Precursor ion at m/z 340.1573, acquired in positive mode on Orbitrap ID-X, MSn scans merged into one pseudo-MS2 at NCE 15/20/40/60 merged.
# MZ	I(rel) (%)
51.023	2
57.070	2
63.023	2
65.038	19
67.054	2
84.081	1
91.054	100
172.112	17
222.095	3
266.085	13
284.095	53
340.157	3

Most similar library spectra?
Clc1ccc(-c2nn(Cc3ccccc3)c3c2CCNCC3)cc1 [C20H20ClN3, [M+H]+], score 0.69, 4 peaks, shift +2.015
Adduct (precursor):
[M+H]+
MONOISOTOPIC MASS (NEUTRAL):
339.1504
Candidate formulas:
C17H25NO4S (-1.2 ppm), C12H26ClN5O2S (+1.3 ppm), C10H22F5N5S (-4.7 ppm); 20 CHNOPSFCl formulas within 5 ppm
Molecular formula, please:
C17H25NO4S
For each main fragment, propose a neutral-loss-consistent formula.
284.095 C13H18NO4S+, 266.085 C13H16NO3S+, 91.054 C7H7+, 65.038 C5H5+
Translate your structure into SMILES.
CC(C)COC(=O)N1CCC(S(=O)(=O)Cc2ccccc2)CC1
